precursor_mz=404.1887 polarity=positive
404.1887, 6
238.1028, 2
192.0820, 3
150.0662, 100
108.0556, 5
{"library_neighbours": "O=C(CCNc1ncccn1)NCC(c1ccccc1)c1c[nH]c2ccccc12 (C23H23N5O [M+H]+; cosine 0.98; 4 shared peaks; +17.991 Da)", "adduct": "[M+H]+", "formula": "C23H22FN5O", "fragments": "150.0662 C7H8N3O+, 108.0556 C5H6N3+", "rdbe": "15", "smiles": "O=C(CCNc1ncccn1)NCC(c1ccc(F)cc1)c1c[nH]c2ccccc12", "instrument": "Orbitrap ID-X", "collision_energy": "NCE 20"}
